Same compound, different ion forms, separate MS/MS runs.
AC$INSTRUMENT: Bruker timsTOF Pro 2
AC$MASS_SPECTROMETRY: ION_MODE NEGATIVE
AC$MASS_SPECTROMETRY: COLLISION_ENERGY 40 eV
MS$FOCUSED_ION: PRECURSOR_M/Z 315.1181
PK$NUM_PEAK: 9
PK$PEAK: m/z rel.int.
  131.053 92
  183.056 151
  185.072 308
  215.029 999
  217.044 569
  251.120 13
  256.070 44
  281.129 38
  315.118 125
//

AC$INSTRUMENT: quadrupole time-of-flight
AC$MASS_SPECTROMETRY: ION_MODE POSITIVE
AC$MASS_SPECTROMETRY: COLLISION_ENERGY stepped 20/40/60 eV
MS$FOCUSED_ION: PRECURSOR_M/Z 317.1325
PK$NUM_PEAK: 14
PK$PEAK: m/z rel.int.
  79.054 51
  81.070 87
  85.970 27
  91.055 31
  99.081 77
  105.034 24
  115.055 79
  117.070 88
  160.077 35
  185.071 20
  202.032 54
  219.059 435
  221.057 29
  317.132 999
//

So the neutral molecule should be 316.1254 from 315.1181 as [M-H]-; 316.1252 from 317.1325 as [M+H]+.
What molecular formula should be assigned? C17H20N2O2S
Major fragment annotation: from the [M+H]+ precursor, 219.059 C11H11N2OS+, 202.032 C11H8NOS+, 99.081 C6H11O+, 81.070 C6H9+, 79.054 C6H7+
What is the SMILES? Cc1c(-c2ccccc2)[nH]c(SCC2CCCCO2)nc1=O
